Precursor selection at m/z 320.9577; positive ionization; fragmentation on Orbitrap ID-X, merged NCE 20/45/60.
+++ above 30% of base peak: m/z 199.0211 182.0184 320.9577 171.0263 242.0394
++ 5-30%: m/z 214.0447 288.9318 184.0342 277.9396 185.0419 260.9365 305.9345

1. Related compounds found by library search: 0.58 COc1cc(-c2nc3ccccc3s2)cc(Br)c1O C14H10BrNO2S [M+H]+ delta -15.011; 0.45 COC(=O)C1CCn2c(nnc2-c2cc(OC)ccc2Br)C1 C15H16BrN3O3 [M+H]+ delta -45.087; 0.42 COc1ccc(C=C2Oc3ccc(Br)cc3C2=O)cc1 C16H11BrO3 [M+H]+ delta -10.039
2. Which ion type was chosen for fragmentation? [M+H]+
3. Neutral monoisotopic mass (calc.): 319.9507
4. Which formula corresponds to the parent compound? C14H9BrO2S
5. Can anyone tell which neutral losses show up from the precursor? CH4O (methanol) to 288.9318, Br (a bromine radical) to 242.0394
6. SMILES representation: COc1cc2ccccc2c(=O)c2cc(Br)sc12
7. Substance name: 2-Bromo-10-methoxy-1-thiabenzo[f]azulen-4-one
